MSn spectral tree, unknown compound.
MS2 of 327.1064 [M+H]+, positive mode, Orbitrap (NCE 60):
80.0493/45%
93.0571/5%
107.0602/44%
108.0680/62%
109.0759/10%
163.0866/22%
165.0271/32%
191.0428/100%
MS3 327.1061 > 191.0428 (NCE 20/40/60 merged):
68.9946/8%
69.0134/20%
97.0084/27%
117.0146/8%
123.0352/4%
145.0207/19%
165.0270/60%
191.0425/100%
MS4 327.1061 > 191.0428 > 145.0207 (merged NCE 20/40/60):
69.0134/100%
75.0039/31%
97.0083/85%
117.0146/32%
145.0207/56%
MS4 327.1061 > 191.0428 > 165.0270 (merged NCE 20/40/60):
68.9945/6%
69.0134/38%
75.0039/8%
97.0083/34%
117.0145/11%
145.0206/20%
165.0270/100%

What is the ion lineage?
C14H14F3N4O2+ -(C7H8N2O)-> C7H6F3N2O+ -(C2H3F)-> C5H3F2N2O+
C14H14F3N4O2+ -(C7H8N2O)-> C7H6F3N2O+ -(C2H2)-> C5H4F3N2O+
Which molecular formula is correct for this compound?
C14H13F3N4O2
Deduced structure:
CC(C(=O)NCc1ccncc1)n1nc(C(F)(F)F)ccc1=O
